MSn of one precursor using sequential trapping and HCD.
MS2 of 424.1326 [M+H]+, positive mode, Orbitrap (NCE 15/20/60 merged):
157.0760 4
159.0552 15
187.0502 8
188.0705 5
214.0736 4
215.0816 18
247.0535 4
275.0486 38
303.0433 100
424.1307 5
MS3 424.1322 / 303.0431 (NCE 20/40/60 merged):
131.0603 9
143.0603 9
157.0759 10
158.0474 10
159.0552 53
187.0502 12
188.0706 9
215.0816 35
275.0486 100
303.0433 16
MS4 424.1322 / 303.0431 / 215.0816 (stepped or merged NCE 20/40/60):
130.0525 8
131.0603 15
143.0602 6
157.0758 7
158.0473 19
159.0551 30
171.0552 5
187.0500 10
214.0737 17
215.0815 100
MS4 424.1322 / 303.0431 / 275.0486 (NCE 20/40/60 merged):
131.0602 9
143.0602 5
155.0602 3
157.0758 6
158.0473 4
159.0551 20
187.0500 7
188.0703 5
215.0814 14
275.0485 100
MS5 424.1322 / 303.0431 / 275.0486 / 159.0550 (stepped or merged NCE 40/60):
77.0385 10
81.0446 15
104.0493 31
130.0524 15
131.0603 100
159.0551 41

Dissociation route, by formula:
C22H22N3O4S+, minus C8H11N gives C14H11N2O4S+, minus C2O2S gives C12H11N2O2+
C22H22N3O4S+, minus C8H11N gives C14H11N2O4S+, minus CO gives C13H11N2O3S+, minus C4H4O2S gives C9H7N2O+
{"formula": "C22H21N3O4S", "smiles": "Cc1ccc(NC(=O)CSc2nccn(-c3ccc4c(c3)OCCO4)c2=O)c(C)c1"}
